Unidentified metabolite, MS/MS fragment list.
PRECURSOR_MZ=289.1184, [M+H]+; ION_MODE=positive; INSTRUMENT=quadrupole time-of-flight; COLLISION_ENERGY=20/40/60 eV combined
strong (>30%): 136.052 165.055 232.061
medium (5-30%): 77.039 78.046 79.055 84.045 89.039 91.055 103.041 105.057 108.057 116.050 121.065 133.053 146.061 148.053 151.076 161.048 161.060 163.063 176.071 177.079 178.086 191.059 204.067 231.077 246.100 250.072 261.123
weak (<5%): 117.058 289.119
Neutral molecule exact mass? 288.1110. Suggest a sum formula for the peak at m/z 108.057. C7H8O+. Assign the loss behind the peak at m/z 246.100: C2H3O. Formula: C15H16N2O4. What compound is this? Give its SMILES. c1c(C(=O)NC2CC2)noc1-c1cc(OC)ccc1OC.
